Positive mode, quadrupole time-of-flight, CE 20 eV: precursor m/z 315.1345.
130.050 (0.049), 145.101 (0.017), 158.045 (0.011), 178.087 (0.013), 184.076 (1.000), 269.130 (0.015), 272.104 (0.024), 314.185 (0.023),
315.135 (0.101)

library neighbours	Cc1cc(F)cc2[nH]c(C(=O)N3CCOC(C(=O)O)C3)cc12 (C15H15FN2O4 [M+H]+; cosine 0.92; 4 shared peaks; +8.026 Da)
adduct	[M+H]+
neutral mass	314.1267
candidate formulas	C17H18N2O4 (+1.8 ppm), C16H21F2O2P (+8.0 ppm), C14H22N2O4S (-8.9 ppm); 48 CHNOPSFCl formulas within 10 ppm
formula	C17H18N2O4
smiles	O=C(O)C1CN(C(=O)c2ccc(-c3ccccc3)n2C)CCO1
